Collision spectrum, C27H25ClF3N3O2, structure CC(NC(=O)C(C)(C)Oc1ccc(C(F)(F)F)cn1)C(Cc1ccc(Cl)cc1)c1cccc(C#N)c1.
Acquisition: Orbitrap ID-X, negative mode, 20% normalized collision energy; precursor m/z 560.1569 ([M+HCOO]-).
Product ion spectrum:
162.0170 100
428.1123 23
514.1487 23
240.0578 11
351.1250 6
